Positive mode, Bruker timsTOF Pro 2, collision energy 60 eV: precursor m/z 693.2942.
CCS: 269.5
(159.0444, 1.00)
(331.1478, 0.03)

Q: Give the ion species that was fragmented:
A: [2M+H]+
Q: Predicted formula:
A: C20H18N4O2
Q: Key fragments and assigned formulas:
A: 159.0444 C10H7O2+
Q: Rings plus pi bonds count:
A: 14
Q: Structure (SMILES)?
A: N#Cc1ccnc(N2CCN(C(=O)C3=Cc4ccccc4OC3)CC2)c1
